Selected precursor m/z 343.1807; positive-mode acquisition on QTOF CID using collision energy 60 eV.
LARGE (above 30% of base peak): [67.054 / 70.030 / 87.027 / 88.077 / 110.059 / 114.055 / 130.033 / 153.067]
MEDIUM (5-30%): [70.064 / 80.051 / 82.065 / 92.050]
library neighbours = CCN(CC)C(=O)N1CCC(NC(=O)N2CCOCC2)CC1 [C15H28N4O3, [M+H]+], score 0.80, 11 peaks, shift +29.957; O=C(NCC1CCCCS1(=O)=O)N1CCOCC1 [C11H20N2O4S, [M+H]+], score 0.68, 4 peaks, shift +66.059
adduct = [M+H]+
neutral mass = 342.1726
formula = C15H26N4O3S
smiles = C1CSCCN1C(=O)N1CCC(NC(=O)N2CCOCC2)CC1
